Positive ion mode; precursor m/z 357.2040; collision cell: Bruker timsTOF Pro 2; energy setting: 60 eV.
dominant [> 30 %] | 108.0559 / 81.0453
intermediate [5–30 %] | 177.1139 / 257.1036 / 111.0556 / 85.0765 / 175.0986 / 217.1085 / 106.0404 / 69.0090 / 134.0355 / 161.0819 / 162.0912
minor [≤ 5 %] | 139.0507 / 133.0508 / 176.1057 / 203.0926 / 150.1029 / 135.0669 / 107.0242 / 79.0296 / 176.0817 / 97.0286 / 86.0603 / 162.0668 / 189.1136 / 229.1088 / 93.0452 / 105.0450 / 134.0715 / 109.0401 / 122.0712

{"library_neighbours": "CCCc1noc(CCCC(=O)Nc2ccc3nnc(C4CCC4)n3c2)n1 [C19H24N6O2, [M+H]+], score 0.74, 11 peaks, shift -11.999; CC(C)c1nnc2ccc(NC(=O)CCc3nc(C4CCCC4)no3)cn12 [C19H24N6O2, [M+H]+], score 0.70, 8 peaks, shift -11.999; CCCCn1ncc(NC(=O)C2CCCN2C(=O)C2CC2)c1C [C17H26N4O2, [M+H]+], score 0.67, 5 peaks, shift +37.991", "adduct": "[M+H]+", "candidate_formulas": "C18H24N6O2 (+1.8 ppm), C18H32N2OS2 (+3.1 ppm), C14H30ClFN4O3 (-6.5 ppm); 49 CHNOPSFCl formulas within 10 ppm", "formula": "C18H24N6O2", "precursor_ion": "C18H25N6O2+", "fragments": "177.1139 C9H13N4+; 111.0556 C5H7N2O+; 108.0559 C5H6N3+; 85.0765 C4H9N2+; 81.0453 C4H5N2+", "name": "N-[3-(propan-2-yl)-[1,2,4]triazolo[4,3-a]pyridin-6-yl]-4-(3-propyl-1,2,4-oxadiazol-5-yl)butanamide", "smiles": "c1cc2nnc(C(C)C)n2cc1NC(=O)CCCc1nc(CCC)no1"}
